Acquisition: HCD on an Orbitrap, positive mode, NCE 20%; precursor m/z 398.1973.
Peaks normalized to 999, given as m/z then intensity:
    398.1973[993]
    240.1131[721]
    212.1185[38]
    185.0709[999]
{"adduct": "[M+H]+", "formula": "C24H23N5O", "rdbe": "16", "smiles": "Cc1c(C(=O)N2CCC(c3ccc4cccnc4n3)CC2)cnn1-c1ccccc1"}
